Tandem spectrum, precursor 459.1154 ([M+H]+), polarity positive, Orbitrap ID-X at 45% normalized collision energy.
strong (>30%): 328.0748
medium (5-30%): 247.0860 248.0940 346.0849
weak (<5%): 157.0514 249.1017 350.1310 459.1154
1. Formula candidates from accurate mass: C21H22N4O4S2 (-0.3 ppm), C17H26F3N2O3PS2 (+1.5 ppm), C11H25Cl2FN6O8 (-3.0 ppm), C10H25ClF2N8O4S2 (-3.4 ppm); 190 CHNOPSFCl formulas within 5 ppm
2. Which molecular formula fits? C21H22N4O4S2
3. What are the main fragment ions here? 350.1310 C20H20N3OS+, 328.0748 C16H14N3O3S+
4. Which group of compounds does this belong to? Quinolines and derivatives / Quinoline carboxamides
5. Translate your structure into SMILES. COc1cccc2c(Nc3ccc(S(N)(=O)=O)cc3)cc(C(=O)N3CCSCC3)nc12
6. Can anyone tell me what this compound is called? 4-{[8-METHOXY-2-(THIOMORPHOLINE-4-CARBONYL)QUINOLIN-4-YL]AMINO}BENZENE-1-SULFONAMIDE
